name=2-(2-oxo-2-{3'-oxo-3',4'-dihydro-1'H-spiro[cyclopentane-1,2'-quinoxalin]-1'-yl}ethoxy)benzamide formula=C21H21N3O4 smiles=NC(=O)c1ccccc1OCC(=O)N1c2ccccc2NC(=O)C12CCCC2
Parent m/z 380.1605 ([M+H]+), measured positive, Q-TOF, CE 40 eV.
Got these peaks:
95.049 -- 249 (C6H7O+)
121.029 -- 1000 (C7H5O2+)
131.061 -- 137 (C8H7N2+)
150.056 -- 257 (C8H8NO2+)
187.122 -- 87 (C12H15N2+)
197.108 -- 282 (C13H13N2+)
215.119 -- 97 (C13H15N2O+)
335.140 -- 177 (C20H19N2O3+)
Collision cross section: 188.2
